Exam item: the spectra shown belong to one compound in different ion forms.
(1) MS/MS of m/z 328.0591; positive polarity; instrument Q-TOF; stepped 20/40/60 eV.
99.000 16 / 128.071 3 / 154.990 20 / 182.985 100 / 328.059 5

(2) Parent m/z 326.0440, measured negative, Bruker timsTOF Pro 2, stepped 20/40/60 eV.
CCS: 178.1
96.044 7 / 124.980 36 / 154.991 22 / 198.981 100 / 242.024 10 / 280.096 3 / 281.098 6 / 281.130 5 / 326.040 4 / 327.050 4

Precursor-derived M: 327.0518 from 328.0591 as [M+H]+; 327.0513 from 326.0440 as [M-H]-.
Assigned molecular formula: C14H14ClNO6. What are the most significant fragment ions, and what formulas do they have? from the [M+H]+ precursor, 182.985 C8H4ClO3+; 154.990 C7H4ClO2+; 99.000 C5H4Cl+. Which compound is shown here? 2-[4-(7-chloro-1,3-dioxaindane-5-carbonyl)morpholin-2-yl]acetic acid. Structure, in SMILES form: c1c(C(=O)N2CCOC(CC(=O)O)C2)cc2c(c1Cl)OCO2.
